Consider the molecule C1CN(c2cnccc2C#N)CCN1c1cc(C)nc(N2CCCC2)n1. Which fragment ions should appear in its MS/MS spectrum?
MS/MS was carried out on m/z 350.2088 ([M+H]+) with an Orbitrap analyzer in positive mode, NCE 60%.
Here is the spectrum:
#M/Z RelativeIntensity label
97.0758 4
119.0601 7 C7H7N2+
120.0554 5 C6H6N3+
121.0760 8 C7H9N2+
134.0711 7 C7H8N3+
136.0868 18 C7H10N3+
146.0710 26 C8H8N3+
162.1025 20 C9H12N3+
163.0977 22 C8H11N4+
164.1182 8 C9H14N3+
175.0978 8 C9H11N4+
178.1340 7
189.1135 5 C10H13N4+
191.1290 8 C10H15N4+
203.1290 28 C11H15N4+
205.1447 100 C11H17N4+
231.1607 10 C13H19N4+
308.1617 10 C16H18N7+
348.1929 16
350.2081 79 C19H24N7+
